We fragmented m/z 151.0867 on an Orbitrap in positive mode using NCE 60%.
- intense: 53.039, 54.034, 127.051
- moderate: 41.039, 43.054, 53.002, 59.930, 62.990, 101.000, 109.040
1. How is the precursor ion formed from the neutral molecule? [M+H-H2O]+
2. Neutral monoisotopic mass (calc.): 168.0899
3. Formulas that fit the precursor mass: C8H12N2O2 (+0.7 ppm)
4. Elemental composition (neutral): C8H12N2O2
5. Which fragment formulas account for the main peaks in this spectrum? 109.040 C5H5N2O+, 43.054 C3H7+, 41.039 C3H5+
6. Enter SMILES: Cc1cc(C(=O)O)nn1C(C)C
